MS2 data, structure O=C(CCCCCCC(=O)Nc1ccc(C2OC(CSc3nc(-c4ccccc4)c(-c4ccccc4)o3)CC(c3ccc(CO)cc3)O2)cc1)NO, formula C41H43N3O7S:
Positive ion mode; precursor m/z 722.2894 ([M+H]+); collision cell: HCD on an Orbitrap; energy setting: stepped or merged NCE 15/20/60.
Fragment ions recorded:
194.0727 1.000
121.0104 0.658
296.0742 0.386
412.1366 0.325
430.1472 0.307
224.0531 0.128
141.0697 0.115
129.0697 0.060
252.0481 0.056
253.0559 0.050
105.0332 0.037
165.0701 0.036
